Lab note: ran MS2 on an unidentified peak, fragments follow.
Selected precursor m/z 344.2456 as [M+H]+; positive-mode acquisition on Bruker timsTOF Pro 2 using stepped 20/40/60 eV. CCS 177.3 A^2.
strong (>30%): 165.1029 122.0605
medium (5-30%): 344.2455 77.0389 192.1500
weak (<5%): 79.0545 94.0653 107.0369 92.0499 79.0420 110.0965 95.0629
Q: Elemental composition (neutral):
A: C19H29N5O
Q: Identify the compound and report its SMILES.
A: COc1cccc(CN(C)CC2CCCN(C)C2c2ccnn2C)n1
